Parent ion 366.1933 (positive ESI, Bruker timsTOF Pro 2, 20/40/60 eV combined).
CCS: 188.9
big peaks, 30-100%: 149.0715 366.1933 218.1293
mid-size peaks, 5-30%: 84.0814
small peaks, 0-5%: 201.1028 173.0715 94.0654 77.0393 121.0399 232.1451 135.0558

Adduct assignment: [M+H]+
Possible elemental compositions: C20H23N5O2 (+2.3 ppm), C15H23F4N5O (+5.9 ppm), C13H28N5O5P (+8.8 ppm); 40 CHNOPSFCl formulas within 10 ppm
Formula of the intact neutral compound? C20H23N5O2
For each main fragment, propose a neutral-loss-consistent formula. 218.1293 C12H16N3O+; 201.1028 C12H13N2O+; 149.0715 C8H9N2O+; 84.0814 C5H10N+
Which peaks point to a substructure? 84.0814 = tetrahydropyridinium (piperidine type)
Functional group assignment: amide; benzene ring; piperidine; imidazole; pyrazole
Compound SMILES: O=C(c1[nH]nc2c1CCCC2)N1CCC(n2c(=O)[nH]c3ccccc32)CC1
